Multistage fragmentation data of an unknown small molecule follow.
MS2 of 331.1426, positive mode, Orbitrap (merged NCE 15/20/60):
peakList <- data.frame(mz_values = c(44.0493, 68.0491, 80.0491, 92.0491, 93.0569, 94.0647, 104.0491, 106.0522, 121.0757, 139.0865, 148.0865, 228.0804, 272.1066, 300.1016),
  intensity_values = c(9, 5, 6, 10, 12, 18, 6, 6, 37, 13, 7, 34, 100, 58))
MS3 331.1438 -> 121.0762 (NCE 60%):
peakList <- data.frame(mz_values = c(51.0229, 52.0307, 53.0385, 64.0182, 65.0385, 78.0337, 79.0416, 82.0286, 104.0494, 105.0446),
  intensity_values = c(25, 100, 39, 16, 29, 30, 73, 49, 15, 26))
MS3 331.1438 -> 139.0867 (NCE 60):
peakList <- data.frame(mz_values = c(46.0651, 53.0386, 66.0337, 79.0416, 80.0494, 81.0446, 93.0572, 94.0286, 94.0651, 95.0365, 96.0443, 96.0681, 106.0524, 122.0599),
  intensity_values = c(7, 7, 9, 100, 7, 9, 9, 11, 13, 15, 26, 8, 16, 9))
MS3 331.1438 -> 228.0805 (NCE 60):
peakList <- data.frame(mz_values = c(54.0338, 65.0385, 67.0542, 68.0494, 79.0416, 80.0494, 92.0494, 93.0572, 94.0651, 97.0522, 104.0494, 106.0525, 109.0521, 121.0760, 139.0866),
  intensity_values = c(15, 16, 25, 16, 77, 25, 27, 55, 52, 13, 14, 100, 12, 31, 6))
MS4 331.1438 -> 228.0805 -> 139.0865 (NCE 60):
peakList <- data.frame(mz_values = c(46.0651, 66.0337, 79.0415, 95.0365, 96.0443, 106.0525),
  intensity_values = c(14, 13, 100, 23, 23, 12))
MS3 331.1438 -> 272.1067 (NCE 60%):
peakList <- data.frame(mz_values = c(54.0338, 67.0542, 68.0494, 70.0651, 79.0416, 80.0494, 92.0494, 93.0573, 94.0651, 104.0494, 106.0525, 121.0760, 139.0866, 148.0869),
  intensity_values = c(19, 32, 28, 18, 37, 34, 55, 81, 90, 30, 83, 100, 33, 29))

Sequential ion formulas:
C13H23N4O4S+ -(C6H14N2O4S)-> C7H9N2+
C13H23N4O4S+ -(C4H9NO2)-> C9H14N3O2S+
C13H23N4O4S+ -(C2H5NO)-> C11H18N3O3S+
Adduct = [M+H]+
Formula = C13H22N4O4S
Smiles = CCOCCNS(=O)(=O)c1cccc(N(C)CC(=O)NC)n1
